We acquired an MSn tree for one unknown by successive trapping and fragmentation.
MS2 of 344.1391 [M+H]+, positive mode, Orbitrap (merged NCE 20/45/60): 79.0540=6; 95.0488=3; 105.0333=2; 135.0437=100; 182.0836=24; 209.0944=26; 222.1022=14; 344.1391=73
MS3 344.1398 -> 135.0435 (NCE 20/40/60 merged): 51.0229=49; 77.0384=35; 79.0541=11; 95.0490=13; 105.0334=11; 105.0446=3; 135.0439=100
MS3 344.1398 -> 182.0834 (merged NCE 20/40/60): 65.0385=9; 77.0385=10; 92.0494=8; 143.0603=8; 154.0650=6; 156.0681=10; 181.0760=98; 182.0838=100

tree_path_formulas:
C21H18N3O2+ -(C13H11N3)-> C8H7O2+
What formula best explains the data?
C21H17N3O2
Compound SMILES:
c1cc(NCc2ccc3c(c2)OCO3)cc(-c2nc3ccccc3[nH]2)c1
Proposed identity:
3-(1H-benzimidazol-2-yl)-N-(1,3-benzodioxol-5-ylmethyl)aniline
